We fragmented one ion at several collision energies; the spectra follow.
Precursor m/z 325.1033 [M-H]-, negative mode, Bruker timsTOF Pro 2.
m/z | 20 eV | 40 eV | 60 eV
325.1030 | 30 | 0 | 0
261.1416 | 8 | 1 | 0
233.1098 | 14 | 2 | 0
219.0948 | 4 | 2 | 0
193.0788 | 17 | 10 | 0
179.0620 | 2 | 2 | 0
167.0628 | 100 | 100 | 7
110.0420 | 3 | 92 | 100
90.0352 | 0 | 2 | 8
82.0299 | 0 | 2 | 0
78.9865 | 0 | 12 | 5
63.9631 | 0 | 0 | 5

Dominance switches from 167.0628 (C8H8FN2O-) to 110.0420 (C6H5FN-) across the collision energy range.
Molecular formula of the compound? C15H19FN2O3S
Q: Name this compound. 2-(3-cyclopropyl-1,1-dioxo-1lambda6-thiomorpholin-4-yl)-N-(3-fluorophenyl)acetamide
Molecular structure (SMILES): C(C(=O)Nc1cccc(F)c1)N1CCS(=O)(=O)CC1C1CC1
